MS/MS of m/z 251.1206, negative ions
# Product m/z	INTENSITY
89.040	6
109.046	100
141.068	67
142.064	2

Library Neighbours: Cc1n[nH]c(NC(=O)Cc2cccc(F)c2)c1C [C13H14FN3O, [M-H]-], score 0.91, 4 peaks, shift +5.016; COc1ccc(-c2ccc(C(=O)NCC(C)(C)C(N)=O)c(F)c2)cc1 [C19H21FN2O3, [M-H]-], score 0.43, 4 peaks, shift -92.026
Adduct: [M-H]-
Candidate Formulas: C15H21ClO (-0.9 ppm), C13H17FN2O2 (+1.9 ppm), C8H18ClFN6 (+5.3 ppm), C12H22ClFO2 (-5.4 ppm), C16H16N2O (+6.4 ppm); 12 CHNOPSFCl formulas within 10 ppm
Formula: C13H17FN2O2
Fragments: 141.068 C6H9N2O2-, 109.046 C7H6F-, 89.040 C7H5-
Rdbe: 6
Smiles: C(NC(=O)Cc1cccc(F)c1)C(C)(C)C(N)=O
Name: 3-[2-(3-fluorophenyl)acetamido]-2,2-dimethylpropanamide
Instrument: Bruker timsTOF Pro 2
Collision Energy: stepped 20/40/60 eV
Ccs: 159.7
